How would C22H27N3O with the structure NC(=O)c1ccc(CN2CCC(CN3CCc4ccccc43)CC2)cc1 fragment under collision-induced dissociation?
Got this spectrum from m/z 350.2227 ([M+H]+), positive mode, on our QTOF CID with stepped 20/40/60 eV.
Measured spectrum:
+++, above 30% of base peak: 106.0662; 134.0612; 231.1500. ++, 5-30%: 350.2230. +, below 5%: 132.0820.
